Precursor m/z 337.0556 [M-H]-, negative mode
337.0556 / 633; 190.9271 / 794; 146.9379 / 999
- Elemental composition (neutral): C15H19BrN2O2
- Instrument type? Orbitrap ID-X
- Energy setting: NCE 20
